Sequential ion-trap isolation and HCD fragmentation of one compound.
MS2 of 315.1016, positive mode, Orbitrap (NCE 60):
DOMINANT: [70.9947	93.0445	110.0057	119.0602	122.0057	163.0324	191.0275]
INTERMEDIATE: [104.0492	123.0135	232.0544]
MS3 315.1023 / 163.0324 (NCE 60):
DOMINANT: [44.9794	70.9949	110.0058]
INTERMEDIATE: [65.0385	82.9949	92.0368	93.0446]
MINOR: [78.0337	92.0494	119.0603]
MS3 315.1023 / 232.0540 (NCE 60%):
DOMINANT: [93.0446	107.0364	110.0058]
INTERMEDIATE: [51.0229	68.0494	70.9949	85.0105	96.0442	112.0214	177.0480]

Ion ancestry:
C14H15N6OS+, minus C6H8N4O gives C8H7N2S+
C14H15N6OS+, minus C3H5N3 gives C11H10N3OS+
{"adduct": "[M+H]+", "formula": "C14H14N6OS", "smiles": "Cc1nc(-n2cccc2)sc1C(=O)N1CC(n2ccnn2)C1"}
